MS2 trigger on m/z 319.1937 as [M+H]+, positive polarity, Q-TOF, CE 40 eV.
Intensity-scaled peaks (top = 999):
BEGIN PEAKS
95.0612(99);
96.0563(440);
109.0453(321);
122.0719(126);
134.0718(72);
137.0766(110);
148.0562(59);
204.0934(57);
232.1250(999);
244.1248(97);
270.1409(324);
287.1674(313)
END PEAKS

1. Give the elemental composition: C17H23FN4O
2. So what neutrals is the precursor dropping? CH4O (methanol) to 287.1674
3. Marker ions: 109.0453 = fluorobenzyl
4. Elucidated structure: COCc1nc2n(n1)CC(NCC(C)c1ccc(F)cc1)CC2
